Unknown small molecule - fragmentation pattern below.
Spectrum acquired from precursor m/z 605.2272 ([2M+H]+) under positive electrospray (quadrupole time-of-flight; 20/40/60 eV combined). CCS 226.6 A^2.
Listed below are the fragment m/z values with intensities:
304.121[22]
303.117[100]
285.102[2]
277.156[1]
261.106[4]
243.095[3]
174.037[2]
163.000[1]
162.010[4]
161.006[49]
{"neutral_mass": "302.1089", "precursor_ion": "C32H37N4O4S2+", "formula": "C16H18N2O2S", "rdbe": "9", "smiles": "CC(=O)N1CCC(CNC(=O)c2csc3ccccc23)C1"}
